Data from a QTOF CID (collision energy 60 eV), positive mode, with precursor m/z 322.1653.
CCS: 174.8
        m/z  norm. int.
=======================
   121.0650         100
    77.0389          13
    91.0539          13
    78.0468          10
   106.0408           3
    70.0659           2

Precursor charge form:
[M+H]+
Determine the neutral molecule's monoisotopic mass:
321.1576
Write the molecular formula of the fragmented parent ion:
C17H24NO5+
Key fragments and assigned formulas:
121.0650 C8H9O+, 106.0408 C7H6O+, 91.0539 C7H7+, 78.0468 C6H6+, 77.0389 C6H5+
Any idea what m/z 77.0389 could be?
C6H5+
Precursor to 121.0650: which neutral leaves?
C9H15NO4
Diagnostic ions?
121.0650 = methoxybenzyl, 91.0539 = benzyl/tropylium, 77.0389 = phenyl
Which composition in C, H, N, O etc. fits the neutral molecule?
C17H23NO5
From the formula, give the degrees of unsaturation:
7
Annotated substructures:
carboxylic acid; amide; methoxy; benzene ring
Translate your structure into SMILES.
COc1ccc(CC(=O)N(CCC(=O)O)C2CCOCC2)cc1
